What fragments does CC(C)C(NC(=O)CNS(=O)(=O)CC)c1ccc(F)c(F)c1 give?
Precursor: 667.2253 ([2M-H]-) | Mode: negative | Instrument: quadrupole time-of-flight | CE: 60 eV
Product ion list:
{241.116, 100}(C12H15F2N2O-) {93.001, 27}(C2H5O2S-) {108.014, 14}(C2H6NO2S-) {113.021, 13}(C6H3F2-) {198.060, 10} {108.011, 8} {148.007, 5}(C4H6NO3S-)
CCS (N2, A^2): 241.2
